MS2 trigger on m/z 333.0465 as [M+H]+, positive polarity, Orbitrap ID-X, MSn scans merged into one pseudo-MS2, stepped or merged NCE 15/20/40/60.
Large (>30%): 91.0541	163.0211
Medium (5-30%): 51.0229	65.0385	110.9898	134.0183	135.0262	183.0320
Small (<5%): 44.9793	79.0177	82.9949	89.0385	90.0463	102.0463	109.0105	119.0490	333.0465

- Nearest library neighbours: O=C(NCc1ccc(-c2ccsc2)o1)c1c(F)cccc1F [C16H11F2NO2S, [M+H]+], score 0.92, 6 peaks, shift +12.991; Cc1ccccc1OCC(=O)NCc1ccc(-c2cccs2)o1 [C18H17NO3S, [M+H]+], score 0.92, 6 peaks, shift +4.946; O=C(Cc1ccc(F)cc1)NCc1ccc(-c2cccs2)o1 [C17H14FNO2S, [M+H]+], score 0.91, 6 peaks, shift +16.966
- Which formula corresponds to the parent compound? C16H13ClN2O2S
- For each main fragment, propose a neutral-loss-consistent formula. 183.0320 C8H8ClN2O+; 163.0211 C9H7OS+; 135.0262 C8H7S+; 134.0183 C8H6S+; 51.0229 C4H3+
- Product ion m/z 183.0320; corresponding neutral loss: C8H6OS
- What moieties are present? urea; benzene ring; furan; thiophene; aryl chloride
- Tentative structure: O=C(NCc1cc(-c2ccco2)cs1)Nc1ccccc1Cl
